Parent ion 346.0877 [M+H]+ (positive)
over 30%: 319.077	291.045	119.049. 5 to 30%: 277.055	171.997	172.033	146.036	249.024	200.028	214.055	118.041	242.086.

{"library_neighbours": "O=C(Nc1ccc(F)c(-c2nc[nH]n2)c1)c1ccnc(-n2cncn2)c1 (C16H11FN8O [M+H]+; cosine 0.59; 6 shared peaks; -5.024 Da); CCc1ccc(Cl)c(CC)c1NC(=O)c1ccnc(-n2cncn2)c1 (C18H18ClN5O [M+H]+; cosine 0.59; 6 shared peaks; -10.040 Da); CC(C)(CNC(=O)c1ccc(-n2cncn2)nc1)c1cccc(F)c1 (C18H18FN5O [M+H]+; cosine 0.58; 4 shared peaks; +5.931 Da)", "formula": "C16H13ClFN5O", "smiles": "CCN(C(=O)c1ccnc(-n2cncn2)c1)c1ccc(Cl)cc1F", "instrument": "Bruker timsTOF Pro 2", "collision_energy": "40 eV", "ccs": "183.4"}
